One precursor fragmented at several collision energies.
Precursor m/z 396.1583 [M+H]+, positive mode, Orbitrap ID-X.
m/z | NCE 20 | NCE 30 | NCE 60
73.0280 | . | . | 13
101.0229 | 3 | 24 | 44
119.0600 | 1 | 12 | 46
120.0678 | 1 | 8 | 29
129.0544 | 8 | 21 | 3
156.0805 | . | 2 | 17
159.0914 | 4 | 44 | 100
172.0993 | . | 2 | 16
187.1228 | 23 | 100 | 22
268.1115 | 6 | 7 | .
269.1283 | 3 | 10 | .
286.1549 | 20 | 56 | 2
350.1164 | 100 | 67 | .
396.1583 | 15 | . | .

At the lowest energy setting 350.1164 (C16H20N3O4S+) is the base peak; at the highest, 159.0914 (C10H11N2+) is.
FRAGMENTS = 350.1164 C16H20N3O4S+, 286.1549 C16H20N3O2+, 269.1283 C16H17N2O2+, 187.1228 C12H15N2+, 172.0993 C11H12N2+, 159.0914 C10H11N2+, 156.0805 C11H10N+, 129.0544 C6H9O3+
FORMULA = C18H25N3O5S
SMILES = CCOC(=O)CCC(=O)N1CCC(N2c3ccccc3N(C)S2(=O)=O)CC1
